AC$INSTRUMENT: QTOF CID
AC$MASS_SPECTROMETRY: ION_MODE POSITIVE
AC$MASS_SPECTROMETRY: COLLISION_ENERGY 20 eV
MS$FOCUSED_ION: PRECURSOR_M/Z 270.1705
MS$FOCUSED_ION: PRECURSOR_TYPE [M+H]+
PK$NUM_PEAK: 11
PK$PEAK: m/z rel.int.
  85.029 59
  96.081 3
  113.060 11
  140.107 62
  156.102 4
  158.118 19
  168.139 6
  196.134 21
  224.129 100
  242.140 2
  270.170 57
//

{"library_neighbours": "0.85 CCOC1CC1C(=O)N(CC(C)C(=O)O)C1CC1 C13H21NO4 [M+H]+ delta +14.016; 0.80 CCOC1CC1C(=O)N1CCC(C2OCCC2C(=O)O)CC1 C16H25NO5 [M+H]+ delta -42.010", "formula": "C14H23NO4", "fragments": "224.129 C12H18NO3+, 196.134 C11H18NO2+, 168.139 C10H18NO+, 158.118 C8H16NO2+, 156.102 C8H14NO2+, 140.107 C8H14NO+, 113.060 C6H9O2+, 85.029 C4H5O2+", "groups": "carboxylic acid, amide, piperidine", "smiles": "CCOC1CC1C(=O)N1CCCC(CCC(=O)O)C1"}
